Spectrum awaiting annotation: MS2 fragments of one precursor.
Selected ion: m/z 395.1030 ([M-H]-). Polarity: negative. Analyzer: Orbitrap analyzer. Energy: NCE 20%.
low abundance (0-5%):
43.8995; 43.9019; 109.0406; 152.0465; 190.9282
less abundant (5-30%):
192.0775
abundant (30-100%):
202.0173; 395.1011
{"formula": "C19H17ClN6O2", "smiles": "CC(=O)c1cc(C(=O)NC(C)Cn2ccc(-c3ccc(C#N)c(Cl)c3)n2)[nH]n1"}
